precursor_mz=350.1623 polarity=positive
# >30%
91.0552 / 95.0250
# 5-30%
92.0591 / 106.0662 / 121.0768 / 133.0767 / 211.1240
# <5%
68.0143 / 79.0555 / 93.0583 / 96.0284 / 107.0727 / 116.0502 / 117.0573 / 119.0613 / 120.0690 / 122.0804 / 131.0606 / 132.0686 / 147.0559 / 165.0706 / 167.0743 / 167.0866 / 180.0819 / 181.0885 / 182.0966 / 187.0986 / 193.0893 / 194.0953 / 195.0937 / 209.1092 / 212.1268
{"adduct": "[M+H]+", "formula": "C19H19N5O2", "precursor_ion": "C19H20N5O2+", "fragments": "211.1240 C14H15N2+, 95.0250 C4H3N2O+, 91.0552 C7H7+", "diagnostic_ions": "91.0552 = benzyl/tropylium", "groups": "amide, aniline nitrogen, benzene ring, imidazole", "smiles": "c1cccc(CN(CC(N)=O)c2cccc(NC(=O)c3cnc[nH]3)c2)c1", "instrument": "Bruker timsTOF Pro 2", "collision_energy": "60 eV", "ccs": "188.1"}
